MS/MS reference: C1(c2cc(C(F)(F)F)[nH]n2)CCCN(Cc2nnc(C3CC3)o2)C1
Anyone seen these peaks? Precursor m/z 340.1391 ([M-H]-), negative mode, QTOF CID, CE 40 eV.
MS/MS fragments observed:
peakList <- data.frame(mz = c(109.0419, 148.0235, 161.0334, 161.0372, 173.0214, 174.0386, 199.0375, 200.0447, 203.0800, 213.0400, 216.0762, 218.0909, 230.0908, 256.0931, 313.1301, 314.1206),
  int = c(1000, 78, 287, 100, 66, 99, 76, 259, 207, 82, 686, 544, 103, 166, 188, 62),
  ion = c("C5H5N2O-", "C5H3F3N2-", "C6H4F3N2-", NA, NA, NA, NA, NA, "C9H10F3N2-", NA, NA, "C9H11F3N3-", "C10H11F3N3-", NA, NA, "C13H15F3N5O-"))
